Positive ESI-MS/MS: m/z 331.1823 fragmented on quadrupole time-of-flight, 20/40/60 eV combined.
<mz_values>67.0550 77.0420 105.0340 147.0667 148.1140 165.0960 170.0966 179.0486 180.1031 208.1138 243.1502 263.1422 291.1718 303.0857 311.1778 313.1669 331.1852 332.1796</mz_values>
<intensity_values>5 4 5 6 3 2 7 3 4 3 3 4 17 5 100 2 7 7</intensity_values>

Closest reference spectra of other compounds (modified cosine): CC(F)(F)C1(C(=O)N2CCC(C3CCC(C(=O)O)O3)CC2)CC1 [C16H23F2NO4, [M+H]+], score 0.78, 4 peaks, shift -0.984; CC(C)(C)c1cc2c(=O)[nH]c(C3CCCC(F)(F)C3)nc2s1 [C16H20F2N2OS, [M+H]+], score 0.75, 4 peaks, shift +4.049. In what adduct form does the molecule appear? [M+H]+. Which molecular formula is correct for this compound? C16H24F2N2O3. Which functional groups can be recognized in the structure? amide; piperidine. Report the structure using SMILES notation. CC(F)(F)C1(C(=O)N2CCC(C3CCC(C(N)=O)O3)CC2)CC1.
